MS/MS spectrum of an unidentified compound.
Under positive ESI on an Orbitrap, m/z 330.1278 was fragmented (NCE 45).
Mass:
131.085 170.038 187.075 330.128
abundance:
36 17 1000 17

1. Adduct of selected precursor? [M+H]+
2. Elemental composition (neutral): C17H19N3O2S
3. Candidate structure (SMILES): CCCc1nnc(NC(=O)c2oc3cc(C)c(C)cc3c2C)s1
